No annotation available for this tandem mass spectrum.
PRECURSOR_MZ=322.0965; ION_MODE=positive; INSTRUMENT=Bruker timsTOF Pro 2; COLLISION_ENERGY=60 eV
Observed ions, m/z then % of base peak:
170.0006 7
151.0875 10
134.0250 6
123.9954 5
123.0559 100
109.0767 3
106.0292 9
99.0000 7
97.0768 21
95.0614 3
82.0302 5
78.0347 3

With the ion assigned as [M+H]+, the free molecule has mass 322.0965 - 1.0073 = 321.0892.
64 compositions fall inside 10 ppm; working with C15H16ClN3O3 (+3.8 ppm; RDBE 9).
What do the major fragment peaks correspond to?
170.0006 C7H5ClNO2+, loss of C8H12N2O
151.0875 C8H11N2O+, loss of C7H6ClNO2
134.0250 C7H4NO2+, loss of C8H13ClN2O
123.9954 C6H3ClN+, loss of C9H14N2O3
123.0559 C6H7N2O+, loss of C9H10ClNO2
106.0292 C6H4NO+, loss of C9H13ClN2O2
97.0768 C5H9N2+, loss of C10H8ClNO3
Substructure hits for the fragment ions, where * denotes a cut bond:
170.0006 *Nc1ccc(Cl)c(C(=O)O)c1
151.0875 *C(=O)c1c(C)nn(CC)c1C
134.0250 *Nc1ccc(*)c(C(=O)O)c1
123.9954 *Nc1ccc(Cl)c(*)c1
Note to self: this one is CCn1nc(C)c(C(=O)Nc2ccc(Cl)c(C(=O)O)c2)c1C, C15H16ClN3O3.
